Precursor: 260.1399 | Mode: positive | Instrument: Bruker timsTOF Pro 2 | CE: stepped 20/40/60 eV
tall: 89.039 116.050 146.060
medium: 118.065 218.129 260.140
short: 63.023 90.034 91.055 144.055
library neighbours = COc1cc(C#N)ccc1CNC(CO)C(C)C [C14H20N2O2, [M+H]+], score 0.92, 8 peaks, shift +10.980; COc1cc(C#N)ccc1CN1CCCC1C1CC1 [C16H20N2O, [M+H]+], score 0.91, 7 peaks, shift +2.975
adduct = [M+H]+
formula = C14H17N3O2
fragments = 218.129 C12H16N3O+; 146.060 C9H8NO+; 118.065 C8H8N+; 116.050 C8H6N+; 91.055 C7H7+; 89.039 C7H5+
diagnostic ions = 91.055 = benzyl/tropylium
smiles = C(c1cc(C#N)ccc1OC)N1CCNC(=O)CC1
